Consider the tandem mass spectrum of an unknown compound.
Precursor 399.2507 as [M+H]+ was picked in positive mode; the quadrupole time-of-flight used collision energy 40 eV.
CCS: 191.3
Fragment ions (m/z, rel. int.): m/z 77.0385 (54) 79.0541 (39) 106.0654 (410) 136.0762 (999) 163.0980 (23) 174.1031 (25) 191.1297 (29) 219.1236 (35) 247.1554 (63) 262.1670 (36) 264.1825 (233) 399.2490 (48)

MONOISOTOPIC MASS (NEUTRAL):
398.2430
Which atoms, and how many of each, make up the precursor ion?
C21H31N6O2+
What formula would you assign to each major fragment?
264.1825 C13H22N5O+, 136.0762 C8H10NO+, 106.0654 C7H8N+
Peak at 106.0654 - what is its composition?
C7H8N+
Molecular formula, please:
C21H30N6O2
Which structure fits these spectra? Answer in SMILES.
COc1cc(C)ncc1CNC1CCN(c2nc(C(=O)N(C)C)nc(C)c2C)C1
